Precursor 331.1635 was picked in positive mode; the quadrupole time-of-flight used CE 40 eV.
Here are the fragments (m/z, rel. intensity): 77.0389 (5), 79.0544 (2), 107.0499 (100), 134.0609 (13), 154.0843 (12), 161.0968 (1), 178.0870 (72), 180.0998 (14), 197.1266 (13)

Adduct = [M+H]+
Neutral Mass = 330.1555
Precursor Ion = C16H22F3N2O2+
Fragments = 197.1266 C8H16F3N2+, 180.0998 C8H13F3N+, 178.0870 C10H12NO2+, 154.0843 C6H11F3N+, 77.0389 C6H5+
Diagnostic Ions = 77.0389 = phenyl
Formula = C16H21F3N2O2
Rdbe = 6
Groups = amide, phenol, tertiary amine, benzene ring, piperazine, trifluoromethyl
Smiles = CC1(C)CN(CC(F)(F)F)CCN1C(=O)Cc1cccc(O)c1
